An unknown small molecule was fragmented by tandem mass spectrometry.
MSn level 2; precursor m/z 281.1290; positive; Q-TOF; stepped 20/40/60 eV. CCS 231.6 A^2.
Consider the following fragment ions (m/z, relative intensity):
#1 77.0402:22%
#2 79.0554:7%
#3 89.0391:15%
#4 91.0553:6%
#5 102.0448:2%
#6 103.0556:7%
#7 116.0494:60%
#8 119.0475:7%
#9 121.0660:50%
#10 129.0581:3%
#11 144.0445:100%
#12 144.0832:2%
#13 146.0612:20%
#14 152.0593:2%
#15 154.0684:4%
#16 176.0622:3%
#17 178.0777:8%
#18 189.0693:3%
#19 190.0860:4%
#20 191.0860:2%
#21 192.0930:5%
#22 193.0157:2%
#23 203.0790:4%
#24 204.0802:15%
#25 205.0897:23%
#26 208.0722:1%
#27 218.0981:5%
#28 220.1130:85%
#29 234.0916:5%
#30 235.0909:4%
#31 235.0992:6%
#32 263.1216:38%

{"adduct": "[M+H]+", "formula": "C17H16N2O2", "smiles": "C(O)c1cccc(CNC(=O)c2ccc3cc[nH]c3c2)c1"}
